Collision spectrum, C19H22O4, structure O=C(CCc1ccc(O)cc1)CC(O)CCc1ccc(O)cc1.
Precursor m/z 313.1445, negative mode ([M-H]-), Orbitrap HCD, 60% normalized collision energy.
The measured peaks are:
41.0029	82	C2HO-
43.0186	100	C2H3O-
57.0342	50	C3H5O-
83.0499	12	C5H7O-
93.0342	12	C6H5O-
107.0499	8	C7H7O-
119.0499	3	C8H7O-
147.0447	5	C9H7O2-
149.0604	23	C9H9O2-
